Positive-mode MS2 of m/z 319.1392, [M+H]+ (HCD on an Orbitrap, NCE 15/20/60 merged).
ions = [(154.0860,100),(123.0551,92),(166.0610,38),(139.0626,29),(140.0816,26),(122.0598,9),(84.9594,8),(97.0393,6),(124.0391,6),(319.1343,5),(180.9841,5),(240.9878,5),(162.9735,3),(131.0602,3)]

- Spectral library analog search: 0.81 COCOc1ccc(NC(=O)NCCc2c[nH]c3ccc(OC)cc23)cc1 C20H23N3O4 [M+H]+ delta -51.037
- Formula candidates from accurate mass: C11H22F3N2O3P (-0.3 ppm), C16H19FN4S (+1.5 ppm), C15H18N4O4 (-2.8 ppm); 21 CHNOPSFCl formulas within 5 ppm
- Suggest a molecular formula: C15H18N4O4
- Ion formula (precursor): C15H19N4O4+
- Major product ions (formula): 166.0610 C7H8N3O2+, 154.0860 C8H12NO2+, 140.0816 C6H10N3O+, 139.0626 C7H9NO2+, 123.0551 C6H7N2O+, 122.0598 C7H8NO+, 97.0393 C4H5N2O+
- From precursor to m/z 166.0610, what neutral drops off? C8H11NO2
- SMILES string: COc1ccc(NC(=O)NCCn2ncccc2=O)c(OC)c1
